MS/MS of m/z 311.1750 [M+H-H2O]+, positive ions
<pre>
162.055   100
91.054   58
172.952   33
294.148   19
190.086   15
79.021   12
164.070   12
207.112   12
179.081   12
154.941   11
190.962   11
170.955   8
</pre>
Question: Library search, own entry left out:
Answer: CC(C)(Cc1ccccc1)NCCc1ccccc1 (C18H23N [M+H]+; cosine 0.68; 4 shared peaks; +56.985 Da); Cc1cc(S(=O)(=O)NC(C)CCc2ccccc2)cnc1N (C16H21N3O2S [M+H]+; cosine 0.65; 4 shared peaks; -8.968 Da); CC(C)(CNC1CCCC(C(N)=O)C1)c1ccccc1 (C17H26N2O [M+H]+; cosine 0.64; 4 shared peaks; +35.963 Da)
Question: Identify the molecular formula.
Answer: C19H24N2O3
Question: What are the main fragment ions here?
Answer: 294.148 C19H20NO2+, 162.055 C9H8NO2+, 91.054 C7H7+
Question: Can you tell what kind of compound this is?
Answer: Benzenoids > Benzene and substituted derivatives > Benzoic acids and derivatives
Question: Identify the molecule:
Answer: labetalol
Question: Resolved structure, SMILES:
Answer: CC(CCc1ccccc1)NCC(O)c1ccc(O)c(C(N)=O)c1
Question: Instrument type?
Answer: Orbitrap ID-X
Question: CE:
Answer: NCE 30%
